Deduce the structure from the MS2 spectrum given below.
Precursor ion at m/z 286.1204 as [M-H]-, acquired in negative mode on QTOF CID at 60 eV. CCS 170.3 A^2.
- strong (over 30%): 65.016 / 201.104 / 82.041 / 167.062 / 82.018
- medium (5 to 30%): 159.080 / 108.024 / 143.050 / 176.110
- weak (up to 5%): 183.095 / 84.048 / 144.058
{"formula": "C15H17N3O3", "groups": "carboxylic acid, amide, benzene ring, pyrazole", "smiles": "Cc1ccccc1C(C)CC(=O)Nc1cc(C(=O)O)n[nH]1"}
